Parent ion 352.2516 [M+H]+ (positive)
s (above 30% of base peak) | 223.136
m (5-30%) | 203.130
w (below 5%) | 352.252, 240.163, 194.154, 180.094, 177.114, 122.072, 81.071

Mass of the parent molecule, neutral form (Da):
351.2434
Molecular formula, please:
C18H30FN5O
Assign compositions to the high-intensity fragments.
223.136 C11H16FN4+
Ring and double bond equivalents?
6
Predicted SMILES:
COC1CCC(NCC2CC(F)CN2c2ccnc(N(C)C)n2)CC1
Compound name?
4-[(2S,4S)-4-fluoro-2-{[(4-methoxycyclohexyl)amino]methyl}pyrrolidin-1-yl]-N,N-dimethylpyrimidin-2-amine
MS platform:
Bruker timsTOF Pro 2
Which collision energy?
40 eV
Collision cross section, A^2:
180.3
